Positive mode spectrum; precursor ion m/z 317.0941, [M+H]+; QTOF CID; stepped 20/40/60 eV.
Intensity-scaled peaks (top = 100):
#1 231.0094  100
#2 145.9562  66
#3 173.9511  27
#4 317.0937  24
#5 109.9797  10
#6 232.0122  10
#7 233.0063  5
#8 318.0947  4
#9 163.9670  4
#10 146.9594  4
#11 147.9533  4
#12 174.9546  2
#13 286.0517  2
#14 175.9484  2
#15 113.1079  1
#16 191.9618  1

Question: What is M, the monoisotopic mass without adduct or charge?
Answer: 316.0858
Question: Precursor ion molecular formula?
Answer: C13H19Cl2N4O+
Question: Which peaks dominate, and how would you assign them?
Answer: 231.0094 C9H9Cl2N2O+, 173.9511 C6H2Cl2NO+, 145.9562 C5H2Cl2N+, 109.9797 C5HClN+
Question: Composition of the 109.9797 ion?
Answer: C5HClN+
Question: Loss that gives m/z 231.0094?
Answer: C4H10N2
Question: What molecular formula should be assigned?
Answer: C13H18Cl2N4O
Question: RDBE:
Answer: 6
Question: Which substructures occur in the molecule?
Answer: amide; secondary amine; tertiary amine; pyridine; piperazine; aryl chloride
Question: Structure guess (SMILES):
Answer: CN(CCN1CCNCC1)C(=O)c1ncc(Cl)cc1Cl
